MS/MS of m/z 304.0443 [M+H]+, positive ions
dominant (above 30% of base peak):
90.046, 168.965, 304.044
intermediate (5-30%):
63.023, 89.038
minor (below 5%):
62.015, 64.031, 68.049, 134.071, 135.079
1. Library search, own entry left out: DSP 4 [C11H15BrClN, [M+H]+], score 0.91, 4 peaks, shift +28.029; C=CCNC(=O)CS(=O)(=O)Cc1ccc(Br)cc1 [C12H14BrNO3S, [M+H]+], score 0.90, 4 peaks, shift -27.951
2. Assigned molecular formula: C14H14BrN3
3. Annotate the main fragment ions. 168.965 C7H6Br+, 90.046 C7H6+, 89.038 C7H5+
4. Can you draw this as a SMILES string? Brc1cccc(CNc2ccnc(C3CC3)n2)c1
5. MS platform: Orbitrap ID-X, MSn scans merged into one pseudo-MS2
6. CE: stepped or merged NCE 20/40/45/60
